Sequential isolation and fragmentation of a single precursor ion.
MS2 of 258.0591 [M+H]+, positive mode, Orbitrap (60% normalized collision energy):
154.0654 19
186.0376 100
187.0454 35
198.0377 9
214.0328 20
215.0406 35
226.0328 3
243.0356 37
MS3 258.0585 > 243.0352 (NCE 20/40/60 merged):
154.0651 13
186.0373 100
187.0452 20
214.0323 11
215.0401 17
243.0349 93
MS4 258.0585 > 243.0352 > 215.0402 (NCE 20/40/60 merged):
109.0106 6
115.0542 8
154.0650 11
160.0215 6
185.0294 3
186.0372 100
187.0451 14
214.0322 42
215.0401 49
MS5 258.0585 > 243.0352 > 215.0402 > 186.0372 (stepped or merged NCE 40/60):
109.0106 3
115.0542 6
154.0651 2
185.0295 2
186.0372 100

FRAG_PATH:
C14H12NO2S+ -(CH3)-> C13H9NO2S+ -(CO)-> C12H9NOS+ -(CHO)-> C11H8NS+
{"formula": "C14H11NO2S", "class": "Benzenoids > Phenols > Methoxyphenols", "smiles": "COc1cc(-c2nc3ccccc3s2)ccc1O"}
